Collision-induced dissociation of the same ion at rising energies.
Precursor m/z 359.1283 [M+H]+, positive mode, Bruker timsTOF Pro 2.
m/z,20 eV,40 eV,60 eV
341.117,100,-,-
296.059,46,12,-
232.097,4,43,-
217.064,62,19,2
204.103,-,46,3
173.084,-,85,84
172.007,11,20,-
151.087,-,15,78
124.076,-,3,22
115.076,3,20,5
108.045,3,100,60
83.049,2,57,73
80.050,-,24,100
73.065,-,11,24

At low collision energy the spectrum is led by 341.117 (C15H21N2O5S+); at high energy, 80.050 (C5H6N+) takes over.
Q: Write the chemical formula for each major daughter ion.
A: 341.117 C15H21N2O5S+, 296.059 C13H14NO5S+, 232.097 C13H14NO3+, 217.064 C8H13N2O3S+, 204.103 C12H14NO2+, 173.084 C11H11NO+, 172.007 C6H6NO3S+, 124.076 C7H10NO+
Q: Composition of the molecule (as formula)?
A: C15H22N2O6S
Q: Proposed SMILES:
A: CN(C)S(=O)(=O)c1ccc(O)c(NC(=O)CC(C)(C)CC(=O)O)c1
